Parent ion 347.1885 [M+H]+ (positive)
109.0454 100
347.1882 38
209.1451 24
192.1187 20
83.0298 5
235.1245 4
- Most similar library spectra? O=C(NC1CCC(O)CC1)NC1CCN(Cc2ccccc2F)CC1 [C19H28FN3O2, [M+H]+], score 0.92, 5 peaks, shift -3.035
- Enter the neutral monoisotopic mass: 346.1805
- Formula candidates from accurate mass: C11H23FN10S (+0.1 ppm), C18H23FN4O2 (+2.1 ppm), C15H29F3O3S (+6.6 ppm), C15H27FN4O2S (-7.7 ppm), C12H28ClFN4O4 (+8.4 ppm); 46 CHNOPSFCl formulas within 10 ppm
- Suggest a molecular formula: C18H23FN4O2
- Determine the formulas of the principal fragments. 235.1245 C13H16FN2O+; 209.1451 C12H18FN2+; 192.1187 C12H15FN+; 109.0454 C7H6F+
- Which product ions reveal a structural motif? 109.0454 = fluorobenzyl
- Compound: 1-{1-[(4-fluorophenyl)methyl]piperidin-4-yl}-3-[(3-methyl-1,2-oxazol-5-yl)methyl]urea
- Report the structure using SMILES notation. Cc1cc(CNC(=O)NC2CCN(Cc3ccc(F)cc3)CC2)on1
- Instrument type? Bruker timsTOF Pro 2
- Which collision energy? stepped 20/40/60 eV
- Collision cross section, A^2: 180.3
